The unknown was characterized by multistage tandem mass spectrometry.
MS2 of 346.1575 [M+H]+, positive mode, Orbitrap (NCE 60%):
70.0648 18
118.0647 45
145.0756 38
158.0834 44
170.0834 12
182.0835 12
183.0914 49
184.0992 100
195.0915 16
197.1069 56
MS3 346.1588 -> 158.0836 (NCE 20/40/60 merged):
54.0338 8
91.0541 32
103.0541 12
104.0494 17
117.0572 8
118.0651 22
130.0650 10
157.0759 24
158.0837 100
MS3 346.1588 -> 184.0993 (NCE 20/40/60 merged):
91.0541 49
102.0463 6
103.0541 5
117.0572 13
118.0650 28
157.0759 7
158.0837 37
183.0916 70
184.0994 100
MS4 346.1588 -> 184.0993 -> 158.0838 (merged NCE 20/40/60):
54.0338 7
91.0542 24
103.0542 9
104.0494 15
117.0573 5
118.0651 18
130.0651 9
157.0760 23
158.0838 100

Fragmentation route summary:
C18H24N3O2S+ -(C8H14NO2S)-> C10H10N2+
C18H24N3O2S+ -(C6H12NO2S)-> C12H12N2+ -(C2H2)-> C10H10N2+
{"formula": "C18H23N3O2S", "smiles": "O=S(=O)(CCC1CC1)N1CCCC1c1ncc(-c2ccccc2)[nH]1"}
